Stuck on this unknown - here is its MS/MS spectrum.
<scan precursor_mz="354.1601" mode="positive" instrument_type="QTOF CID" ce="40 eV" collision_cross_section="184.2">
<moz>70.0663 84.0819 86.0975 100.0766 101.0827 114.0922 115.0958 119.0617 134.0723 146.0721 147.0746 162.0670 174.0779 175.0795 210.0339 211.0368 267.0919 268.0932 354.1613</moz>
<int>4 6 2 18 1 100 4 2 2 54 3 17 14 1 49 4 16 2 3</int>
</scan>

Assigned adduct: [M+H]+. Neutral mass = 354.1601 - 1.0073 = 353.1528 Da.
Formula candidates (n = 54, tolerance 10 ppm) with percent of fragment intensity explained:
C23H19N3O 0.0 ppm, 95%
C13H17F2N9O +1.2 ppm, 97%
C15H23N5O3S +1.9 ppm, 97%
Equal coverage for C15H23N5O3S and C13H17F2N9O in the MS/MS; the formula we report is C15H23N5O3S (+1.9 ppm, RDBE 7).
Explained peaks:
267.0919 C11H15N4O2S+, loss of morpholine (C4H9NO)
210.0339 C8H8N3O2S+, loss of C7H16N2O
146.0721 C8H8N3+, loss of C7H16N2O3S
114.0922 C6H12NO+, loss of C9H12N4O2S
100.0766 C5H10NO+, loss of C10H14N4O2S; methylene-morpholinium
84.0819 C5H10N+, loss of C10H14N4O3S
70.0663 C4H8N+, loss of C11H16N4O3S
Hence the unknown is Cc1nn(C)c2ncc(S(=O)(=O)N(C)CCN3CCOCC3)cc12, corresponding to C15H23N5O3S.
